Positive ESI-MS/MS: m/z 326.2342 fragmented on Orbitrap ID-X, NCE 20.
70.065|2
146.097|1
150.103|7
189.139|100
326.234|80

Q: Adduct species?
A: [M+H]+
Q: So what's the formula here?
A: C19H27N5
Q: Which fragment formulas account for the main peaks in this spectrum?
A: 189.139 C12H17N2+, 150.103 C8H12N3+
Q: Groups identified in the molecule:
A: tertiary amine, aniline nitrogen, benzene ring, piperazine
Q: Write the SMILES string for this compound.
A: Cc1ccccc1N1CCN(CCc2nnc3n2CCCC3)CC1
Q: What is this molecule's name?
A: Dapiprazole
